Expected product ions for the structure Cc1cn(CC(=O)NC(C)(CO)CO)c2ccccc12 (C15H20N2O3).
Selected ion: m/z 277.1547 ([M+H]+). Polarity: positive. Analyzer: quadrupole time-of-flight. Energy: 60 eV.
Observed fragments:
144.081:100[C10H10N+] 143.073:72[C10H9N+] 142.066:8[C10H8N+] 130.065:7[C9H8N+] 129.058:13[C9H7N+] 128.050:20[C9H6N+] 127.055:17[C10H7+] 117.070:7 115.055:39[C9H7+] 103.055:10
91.055:22 77.039:10[C6H5+]
